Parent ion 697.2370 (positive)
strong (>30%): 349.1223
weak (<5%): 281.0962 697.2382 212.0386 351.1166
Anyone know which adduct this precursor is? [2M+H]+. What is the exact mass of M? 348.1144. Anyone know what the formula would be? C17H20N2O4S. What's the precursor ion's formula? C34H41N4O8S2+. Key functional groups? amide; sulfonamide; benzene ring; pyrrolidine; furan. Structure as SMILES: Cc1cc(S(N)(=O)=O)cc(C(=O)N2CCCC2c2ccco2)c1C. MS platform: Bruker timsTOF Pro 2. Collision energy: 20 eV. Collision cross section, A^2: 241.3.
